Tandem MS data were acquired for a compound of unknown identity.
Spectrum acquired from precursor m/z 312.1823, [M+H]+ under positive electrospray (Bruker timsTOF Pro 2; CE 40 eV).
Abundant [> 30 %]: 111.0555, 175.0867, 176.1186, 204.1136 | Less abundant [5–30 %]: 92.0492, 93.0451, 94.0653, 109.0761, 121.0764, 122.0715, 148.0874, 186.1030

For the [M+H]+ case the neutral comes to 312.1823 - 1.0073 = 311.1750 Da.
Q: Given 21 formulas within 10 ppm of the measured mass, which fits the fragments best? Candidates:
C17H21N5O +1.3 ppm, 100%
C14H22FN5O2 -2.3 ppm, 93%
C15H26N3O2P -4.0 ppm, 93%
C14H25N5OS -9.5 ppm, 93%
Given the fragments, C17H21N5O is the most plausible formula (+1.3 ppm; RDBE 10).
Top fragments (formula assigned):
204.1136 C11H14N3O+, loss of C6H8N2
186.1030 C11H12N3+, loss of C6H10N2O
176.1186 C10H14N3+, loss of C7H8N2O
175.0867 C10H11N2O+, loss of C7H11N3
148.0874 C8H10N3+, loss of C9H12N2O
109.0761 C6H9N2+, loss of C11H13N3O
94.0653 C6H8N+, loss of C11H14N4O
Cleavage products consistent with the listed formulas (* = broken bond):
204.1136 *C(=O)C1CCCN(c2ccnc(C)n2)C1
176.1186 *C1CCCN(c2ccnc(C)n2)C1
109.0761 *Nc1ccc(C)cn1
94.0653 *c1ccc(C)cn1
Candidate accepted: c1cc(N2CCCC(C(=O)Nc3ccc(C)cn3)C2)nc(C)n1, C17H21N5O.
